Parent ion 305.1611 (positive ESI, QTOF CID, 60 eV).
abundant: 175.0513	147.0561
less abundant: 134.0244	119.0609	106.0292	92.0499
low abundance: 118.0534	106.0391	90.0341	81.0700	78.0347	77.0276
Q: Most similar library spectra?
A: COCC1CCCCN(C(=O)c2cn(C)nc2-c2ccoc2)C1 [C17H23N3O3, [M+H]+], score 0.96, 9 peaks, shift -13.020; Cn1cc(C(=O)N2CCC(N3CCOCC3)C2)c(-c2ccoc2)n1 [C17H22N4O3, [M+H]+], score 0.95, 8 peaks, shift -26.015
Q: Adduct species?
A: [M+H]+
Q: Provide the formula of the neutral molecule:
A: C15H20N4O3
Q: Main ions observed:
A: 175.0513 C9H7N2O2+, 147.0561 C8H7N2O+, 119.0609 C7H7N2+, 118.0534 C7H6N2+, 78.0347 C5H4N+
Q: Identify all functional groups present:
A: amide, tertiary amine, morpholine, furan, pyrazole
Q: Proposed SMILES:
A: CN1CCOC(CNC(=O)c2cn(C)nc2-c2ccoc2)C1
